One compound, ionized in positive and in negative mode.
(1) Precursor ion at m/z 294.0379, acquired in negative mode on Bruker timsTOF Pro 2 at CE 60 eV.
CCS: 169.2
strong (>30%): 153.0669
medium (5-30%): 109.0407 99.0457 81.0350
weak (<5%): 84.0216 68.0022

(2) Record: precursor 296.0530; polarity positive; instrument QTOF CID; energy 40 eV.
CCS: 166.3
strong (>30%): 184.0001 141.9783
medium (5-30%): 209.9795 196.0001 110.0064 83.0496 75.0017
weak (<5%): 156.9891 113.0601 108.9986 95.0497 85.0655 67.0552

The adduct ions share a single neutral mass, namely 295.0452 from 294.0379 as [M-H]-, 295.0457 from 296.0530 as [M+H]+.
formula: C12H13N3O2S2
fragments: from the [M-H]- precursor, 99.0457 C5H7O2-, 81.0350 C5H5O-
smiles: CC1CC(C(=O)Nc2nc(-c3ccsc3)ns2)CO1
name: 5-methyl-N-[3-(thiophen-3-yl)-1,2,4-thiadiazol-5-yl]oxolane-3-carboxamide
